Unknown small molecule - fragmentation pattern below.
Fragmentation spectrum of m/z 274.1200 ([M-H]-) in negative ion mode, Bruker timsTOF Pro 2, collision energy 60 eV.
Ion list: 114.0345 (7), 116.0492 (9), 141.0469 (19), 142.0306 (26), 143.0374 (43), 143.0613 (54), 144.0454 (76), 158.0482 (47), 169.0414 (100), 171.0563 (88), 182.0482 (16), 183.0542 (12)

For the [M-H]- case the neutral comes to 274.1200 + 1.0073 = 275.1273 Da.
Candidate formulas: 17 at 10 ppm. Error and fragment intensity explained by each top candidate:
C14H17N3O3 +1.0 ppm, 100%
C9H18ClN7O +4.1 ppm, 63%
C8H18N7O2P +4.8 ppm, 99%
C12H14FN7 -8.0 ppm, 75%
C14H17N3O3 is favoured by the fragmentation data (+1.0 ppm; RDBE 8).
Reading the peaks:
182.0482 C11H6N2O-, loss of C3H10NO2
171.0563 C10H7N2O-, loss of C4H9NO2
169.0414 C10H5N2O-, loss of C4H11NO2
158.0482 C9H6N2O-, loss of C5H10NO2
144.0454 C9H6NO-, loss of C5H10N2O2
143.0613 C9H7N2-, loss of C5H9NO3
143.0374 C9H5NO-, loss of C5H11N2O2
142.0306 C9H4NO-, loss of C5H12N2O2
141.0469 C9H5N2-, loss of C5H11NO3
The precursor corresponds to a C14H17N3O3 species with structure CNC(=O)C(O)CNc1ccnc2ccc(OC)cc12.
